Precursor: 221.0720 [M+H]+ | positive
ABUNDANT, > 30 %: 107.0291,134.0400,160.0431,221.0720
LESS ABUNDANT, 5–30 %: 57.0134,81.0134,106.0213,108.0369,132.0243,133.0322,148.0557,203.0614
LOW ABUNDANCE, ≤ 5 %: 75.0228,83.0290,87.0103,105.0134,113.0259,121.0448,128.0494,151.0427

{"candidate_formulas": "C11H9FN2O2 (-0.4 ppm), C8H13ClF4 (+2.4 ppm), C12H13O2P (-2.7 ppm), C6H10ClFN6 (+3.5 ppm), C6H12F4N2S (-4.6 ppm); 7 CHNOPSFCl formulas within 5 ppm", "formula": "C11H9FN2O2", "groups": "carboxylic acid; benzene ring; pyrazole; aryl fluoride", "smiles": "c1cc(F)ccc1-n1nc(C(=O)O)cc1C", "instrument": "Orbitrap ID-X, MSn scans merged into one pseudo-MS2", "collision_energy": "NCE 20/40/60 merged"}
